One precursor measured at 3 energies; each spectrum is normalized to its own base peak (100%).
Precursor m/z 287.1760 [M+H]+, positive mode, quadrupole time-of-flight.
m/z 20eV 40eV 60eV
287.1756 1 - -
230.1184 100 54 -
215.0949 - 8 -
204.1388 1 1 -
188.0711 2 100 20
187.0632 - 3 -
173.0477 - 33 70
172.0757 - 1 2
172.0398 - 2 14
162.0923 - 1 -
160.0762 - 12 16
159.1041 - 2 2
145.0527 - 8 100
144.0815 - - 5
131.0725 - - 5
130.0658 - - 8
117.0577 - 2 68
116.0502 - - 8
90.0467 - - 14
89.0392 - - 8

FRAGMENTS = 230.1184 C14H16NO2+, 188.0711 C11H10NO2+, 160.0762 C10H10NO+
FORMULA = C17H22N2O2
SMILES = CCCn1c(C)c(C(=O)NC2CC2)c2cc(OC)ccc21
